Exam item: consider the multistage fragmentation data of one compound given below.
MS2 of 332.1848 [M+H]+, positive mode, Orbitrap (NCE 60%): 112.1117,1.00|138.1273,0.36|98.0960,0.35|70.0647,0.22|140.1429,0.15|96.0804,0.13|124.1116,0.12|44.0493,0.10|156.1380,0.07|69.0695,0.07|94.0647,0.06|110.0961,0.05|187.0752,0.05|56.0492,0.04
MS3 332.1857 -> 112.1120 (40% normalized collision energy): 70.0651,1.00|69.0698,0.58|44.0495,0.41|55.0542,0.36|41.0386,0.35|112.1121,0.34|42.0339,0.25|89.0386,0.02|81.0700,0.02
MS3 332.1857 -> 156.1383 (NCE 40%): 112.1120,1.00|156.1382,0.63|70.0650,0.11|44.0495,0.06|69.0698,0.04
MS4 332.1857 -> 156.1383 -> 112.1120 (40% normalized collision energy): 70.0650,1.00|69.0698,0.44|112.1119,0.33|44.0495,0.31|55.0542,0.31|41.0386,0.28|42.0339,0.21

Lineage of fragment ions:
C19H26NO4+ -(C12H12O4)-> C7H14N+
C19H26NO4+ -(C10H8O3)-> C9H18NO+ -(C2H4O)-> C7H14N+
FORMULA	C19H25NO4
SMILES	Cc1cc(=O)oc2cc(OCC(O)CN3CCC(C)CC3)ccc12
NAME	7-[2-hydroxy-3-(4-methyl-1-piperidinyl)propoxy]-4-methyl-2H-chromen-2-one
